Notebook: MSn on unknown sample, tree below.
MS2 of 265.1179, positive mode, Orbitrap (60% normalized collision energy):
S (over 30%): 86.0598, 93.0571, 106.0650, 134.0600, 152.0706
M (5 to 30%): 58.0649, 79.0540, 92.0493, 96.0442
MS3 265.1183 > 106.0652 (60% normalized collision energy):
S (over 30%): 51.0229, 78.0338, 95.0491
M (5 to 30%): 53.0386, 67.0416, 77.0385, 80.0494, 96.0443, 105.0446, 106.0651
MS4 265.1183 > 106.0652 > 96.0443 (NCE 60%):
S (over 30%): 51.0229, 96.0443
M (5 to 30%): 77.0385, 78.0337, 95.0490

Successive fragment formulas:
C13H17N2O4+ -(C6H9NO4)-> C7H8N+
{"adduct": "[M+H]+", "formula": "C13H16N2O4", "smiles": "O=C(O)C1COCCN1C(=O)CCc1cccnc1"}
